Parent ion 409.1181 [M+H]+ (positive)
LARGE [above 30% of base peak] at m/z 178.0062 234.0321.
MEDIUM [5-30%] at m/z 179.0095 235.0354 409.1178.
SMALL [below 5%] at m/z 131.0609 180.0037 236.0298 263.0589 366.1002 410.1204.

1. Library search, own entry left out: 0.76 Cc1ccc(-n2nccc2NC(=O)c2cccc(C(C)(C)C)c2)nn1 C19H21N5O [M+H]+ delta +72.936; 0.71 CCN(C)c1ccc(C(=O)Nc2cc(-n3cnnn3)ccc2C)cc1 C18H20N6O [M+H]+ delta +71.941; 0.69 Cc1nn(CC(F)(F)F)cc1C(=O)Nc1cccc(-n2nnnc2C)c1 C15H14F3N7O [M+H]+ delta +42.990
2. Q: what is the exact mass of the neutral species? 408.1102
3. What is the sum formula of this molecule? C20H17ClN6O2
4. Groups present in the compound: amide, benzene ring, aryl chloride
5. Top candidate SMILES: c1(Cl)ccccc1-c1noc(CC)c1C(=O)NCc1nnnn1-c1ccccc1
6. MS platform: Bruker timsTOF Pro 2
7. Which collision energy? 20 eV
8. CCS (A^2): 191.1
